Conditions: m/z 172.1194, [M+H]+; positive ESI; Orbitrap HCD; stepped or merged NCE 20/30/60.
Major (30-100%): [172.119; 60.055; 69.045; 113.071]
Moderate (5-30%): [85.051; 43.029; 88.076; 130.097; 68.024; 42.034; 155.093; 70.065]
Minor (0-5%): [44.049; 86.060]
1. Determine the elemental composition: C6H13N5O
2. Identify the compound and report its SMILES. N=C(N=C(N)N)N1CCOCC1
